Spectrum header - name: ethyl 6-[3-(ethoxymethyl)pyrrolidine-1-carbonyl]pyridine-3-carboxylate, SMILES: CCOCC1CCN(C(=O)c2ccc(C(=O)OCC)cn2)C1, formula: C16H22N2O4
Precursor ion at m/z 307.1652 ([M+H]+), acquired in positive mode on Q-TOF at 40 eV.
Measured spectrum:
strong (>30%): 156.103 [C8H14NO2+] 112.077 [C6H10NO+]
medium (5-30%): 128.071 [C6H10NO2+] 84.081 [C5H10N+] 110.061 [C6H8NO+] 69.070 [C5H9+] 233.129 [C13H17N2O2+] 126.092 [C7H12NO+] 106.030 [C6H4NO+] 83.050 [C5H7O+]
weak (<5%): 85.065 [C5H9O+] 78.034 [C5H4N+] 82.066 [C5H8N+] 187.087 [C11H11N2O+] 112.113 [C7H14N+]
Collision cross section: 177.5
